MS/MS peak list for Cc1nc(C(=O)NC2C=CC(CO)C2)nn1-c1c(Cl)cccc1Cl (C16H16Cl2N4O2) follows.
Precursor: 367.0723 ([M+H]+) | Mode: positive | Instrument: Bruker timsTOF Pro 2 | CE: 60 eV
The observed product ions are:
77.0386 181 C6H5+
79.0545 174 C6H7+
132.9612 323
144.9612 193 C6H3Cl2+
172.9675 162
184.9675 999
253.9888 335 C10H6Cl2N3O+
